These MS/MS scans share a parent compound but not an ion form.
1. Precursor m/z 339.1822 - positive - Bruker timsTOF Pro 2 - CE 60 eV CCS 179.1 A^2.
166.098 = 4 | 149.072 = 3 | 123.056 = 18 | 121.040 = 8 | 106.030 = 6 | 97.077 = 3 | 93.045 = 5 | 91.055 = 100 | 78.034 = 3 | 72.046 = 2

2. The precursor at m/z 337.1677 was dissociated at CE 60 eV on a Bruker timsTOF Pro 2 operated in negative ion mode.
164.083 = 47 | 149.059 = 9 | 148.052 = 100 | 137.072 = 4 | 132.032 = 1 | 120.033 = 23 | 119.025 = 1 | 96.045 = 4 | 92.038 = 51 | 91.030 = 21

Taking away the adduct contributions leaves 338.1749 from 339.1822 as [M+H]+; 338.1750 from 337.1677 as [M-H]-.
MolecularFormula:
C19H22N4O2
Formula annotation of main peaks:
from the [M-H]- precursor, 164.083 C8H10N3O-; 148.052 C7H6N3O-; 120.033 C6H4N2O-; 92.038 C5H4N2-; 91.030 C5H3N2-
Translate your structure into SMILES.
CN(C)C(=O)c1ccc(NC2CC(=O)N(Cc3ccccc3)C2)nc1
Q: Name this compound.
6-[(1-benzyl-5-oxopyrrolidin-3-yl)amino]-N,N-dimethylpyridine-3-carboxamide
